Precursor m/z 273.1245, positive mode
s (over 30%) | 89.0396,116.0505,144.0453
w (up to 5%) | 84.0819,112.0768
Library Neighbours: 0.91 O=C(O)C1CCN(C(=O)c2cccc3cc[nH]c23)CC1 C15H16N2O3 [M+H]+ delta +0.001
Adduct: [M+H]+
Neutral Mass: 272.1161
Candidate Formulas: C15H16N2O3 (+4.2 ppm), C9H18F2N2O5 (-4.2 ppm), C11H20F3O2P (+7.1 ppm); 27 CHNOPSFCl formulas within 10 ppm
Formula: C15H16N2O3
Precursor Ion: C15H17N2O3+
Diagnostic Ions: 84.0819 = tetrahydropyridinium (piperidine type)
Smiles: O=C(O)C1CCCN(C(=O)c2c[nH]c3ccccc23)C1
Instrument: Bruker timsTOF Pro 2
Collision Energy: 60 eV
